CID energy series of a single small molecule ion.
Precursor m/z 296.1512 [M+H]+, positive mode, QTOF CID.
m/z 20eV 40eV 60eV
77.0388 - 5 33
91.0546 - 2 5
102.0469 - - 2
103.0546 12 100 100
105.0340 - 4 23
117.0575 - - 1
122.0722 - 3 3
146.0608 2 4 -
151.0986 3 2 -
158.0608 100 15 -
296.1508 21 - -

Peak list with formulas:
158.0608 C10H8NO+; 77.0388 C6H5+
Determine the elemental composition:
C16H17N5O
Give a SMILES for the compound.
c1ccc(-c2cnc(CNC3CCc4ncnn4C3)o2)cc1
